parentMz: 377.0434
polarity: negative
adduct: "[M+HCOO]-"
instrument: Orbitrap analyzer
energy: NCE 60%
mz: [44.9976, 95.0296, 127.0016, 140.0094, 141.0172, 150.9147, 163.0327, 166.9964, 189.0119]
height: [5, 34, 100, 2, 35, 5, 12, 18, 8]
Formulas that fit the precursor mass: C16H13FN2OS2 (-0.4 ppm), C16H5FN6O2 (-1.8 ppm), C11H14ClN4O4P (+3.2 ppm), C11H22ClO3PS2 (+4.7 ppm); 56 CHNOPSFCl formulas within 5 ppm. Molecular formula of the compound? C16H13FN2OS2. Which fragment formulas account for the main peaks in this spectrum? 189.0119 C9H5N2OS-, 163.0327 C8H7N2S-, 95.0296 C6H4F-. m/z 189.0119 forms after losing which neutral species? C8H9FO2S. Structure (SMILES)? c12cc(NC(=O)CSc3ccc(F)cc3)ccc1sc(C)n2.
